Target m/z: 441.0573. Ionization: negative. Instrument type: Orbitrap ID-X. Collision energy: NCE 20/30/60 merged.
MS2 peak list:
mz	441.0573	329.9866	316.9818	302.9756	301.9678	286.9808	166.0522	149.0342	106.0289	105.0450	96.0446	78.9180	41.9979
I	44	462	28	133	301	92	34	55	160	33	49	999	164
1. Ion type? [M-H]-
2. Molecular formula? C20H19BrN4O3
3. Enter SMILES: O=C(Cn1cc(-c2nc(-c3cccc(Br)c3)no2)ccc1=O)NC1CCCC1
